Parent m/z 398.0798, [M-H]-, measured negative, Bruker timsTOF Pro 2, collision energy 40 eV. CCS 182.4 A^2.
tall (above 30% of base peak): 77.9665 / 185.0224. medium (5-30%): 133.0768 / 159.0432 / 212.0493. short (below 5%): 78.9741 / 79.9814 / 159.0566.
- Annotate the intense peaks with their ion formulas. 212.0493 C8H10N3O2S-; 185.0224 C9H4F3O-; 159.0432 C8H6F3-; 133.0768 C8H9N2-; 77.9665 NO2S-
- Molecular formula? C17H16F3N3O3S
- Detected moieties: amide; aniline nitrogen; sulfonamide; benzene ring; trifluoromethyl
- Enter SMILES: NS(=O)(=O)N1CCc2ccc(NC(=O)Cc3cccc(C(F)(F)F)c3)cc21
